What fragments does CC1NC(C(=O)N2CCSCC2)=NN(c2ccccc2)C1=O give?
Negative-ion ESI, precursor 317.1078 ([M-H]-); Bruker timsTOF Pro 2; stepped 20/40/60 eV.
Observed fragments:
92.0505(1.00) C6H6N-;257.1045(0.35) C13H13N4O2-;188.0809(0.10)
Collision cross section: 176.0
